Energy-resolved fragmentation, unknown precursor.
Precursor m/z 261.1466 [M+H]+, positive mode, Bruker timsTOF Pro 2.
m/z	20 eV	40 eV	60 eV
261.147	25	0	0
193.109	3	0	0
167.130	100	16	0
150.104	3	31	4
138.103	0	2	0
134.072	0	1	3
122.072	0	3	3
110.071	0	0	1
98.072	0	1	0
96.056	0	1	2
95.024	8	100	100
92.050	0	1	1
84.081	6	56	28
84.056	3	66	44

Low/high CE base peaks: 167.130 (C8H15N4+) / 95.024 (C4H3N2O+).
What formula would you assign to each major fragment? 167.130 C8H15N4+, 150.104 C8H12N3+, 95.024 C4H3N2O+, 84.081 C5H10N+, 84.056 C3H6N3+
MolecularFormula: C12H16N6O
Structure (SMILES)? Cc1nc(C2CCCCN2C(=O)c2cn[nH]c2)n[nH]1
